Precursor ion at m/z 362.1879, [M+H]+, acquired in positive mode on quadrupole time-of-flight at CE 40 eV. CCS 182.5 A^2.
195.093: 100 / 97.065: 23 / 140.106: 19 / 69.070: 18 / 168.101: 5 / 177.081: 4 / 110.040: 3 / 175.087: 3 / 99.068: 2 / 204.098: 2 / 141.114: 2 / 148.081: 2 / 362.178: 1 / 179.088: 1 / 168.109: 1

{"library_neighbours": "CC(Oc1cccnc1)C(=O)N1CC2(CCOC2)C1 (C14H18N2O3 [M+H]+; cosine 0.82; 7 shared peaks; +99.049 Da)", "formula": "C19H24FN3O3", "groups": "amide, lactam, benzene ring, aryl fluoride", "smiles": "CC(NC(=O)C1CCCC1)C(=O)Nc1ccc(F)c(N2CCCC2=O)c1", "name": "2-(cyclopentylformamido)-N-[4-fluoro-3-(2-oxopyrrolidin-1-yl)phenyl]propanamide"}
